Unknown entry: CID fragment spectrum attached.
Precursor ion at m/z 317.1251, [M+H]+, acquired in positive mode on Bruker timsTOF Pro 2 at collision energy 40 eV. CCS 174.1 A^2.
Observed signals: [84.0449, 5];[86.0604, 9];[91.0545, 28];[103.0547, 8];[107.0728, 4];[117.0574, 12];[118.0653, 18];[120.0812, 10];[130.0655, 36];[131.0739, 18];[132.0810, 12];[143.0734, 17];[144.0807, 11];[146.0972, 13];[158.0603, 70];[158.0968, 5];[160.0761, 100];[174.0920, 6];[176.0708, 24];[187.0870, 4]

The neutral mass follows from [M+H]+ as 317.1251 - 1.0073 = 316.1178 Da.
Neutral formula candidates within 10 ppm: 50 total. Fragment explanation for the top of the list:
C15H16N4O4 +2.1 ppm, 100%
C13H13FN8O -5.7 ppm, 100%
C15H16F4N2O -6.5 ppm, 100%
Result: C15H16N4O4 (+2.1 ppm, RDBE 10). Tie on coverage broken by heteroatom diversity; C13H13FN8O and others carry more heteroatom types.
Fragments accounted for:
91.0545 C7H7+, loss of C8H10N4O4
86.0604 C4H8NO+, loss of C11H9N3O3
84.0449 C4H6NO+, loss of C11H11N3O3
Fragments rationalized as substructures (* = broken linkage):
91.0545 *c1cccc(C)c1
86.0604 *C1CN(*)CCO1
84.0449 *C1CN(*)CCO1
Formula C15H16N4O4 - structure Cc1cccc(-n2cc(C(=O)N3CCOC(C(=O)O)C3)nn2)c1.
